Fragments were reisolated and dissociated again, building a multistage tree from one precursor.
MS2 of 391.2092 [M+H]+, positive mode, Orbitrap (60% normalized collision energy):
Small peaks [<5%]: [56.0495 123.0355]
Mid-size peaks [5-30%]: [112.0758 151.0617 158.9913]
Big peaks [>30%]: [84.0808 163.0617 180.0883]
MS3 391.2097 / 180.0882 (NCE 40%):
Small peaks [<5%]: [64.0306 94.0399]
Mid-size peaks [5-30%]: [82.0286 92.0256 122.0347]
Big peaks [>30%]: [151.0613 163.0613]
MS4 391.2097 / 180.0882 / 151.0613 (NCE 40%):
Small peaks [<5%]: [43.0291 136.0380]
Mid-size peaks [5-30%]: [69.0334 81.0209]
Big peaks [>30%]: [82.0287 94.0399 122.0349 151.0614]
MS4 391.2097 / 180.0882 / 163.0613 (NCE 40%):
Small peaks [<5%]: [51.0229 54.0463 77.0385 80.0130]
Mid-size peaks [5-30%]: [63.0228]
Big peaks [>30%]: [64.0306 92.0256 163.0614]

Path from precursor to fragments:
C18H27N6O4+, minus C11H17NO3 gives C7H10N5O+, minus CH3N gives C6H7N4O+
C18H27N6O4+, minus C11H17NO3 gives C7H10N5O+, minus H3N gives C7H7N4O+
Question: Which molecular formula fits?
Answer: C18H26N6O4
Question: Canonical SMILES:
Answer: COc1ccc2nnc(CNC(=O)C3CCCN(C(=O)OC(C)(C)C)C3)n2n1
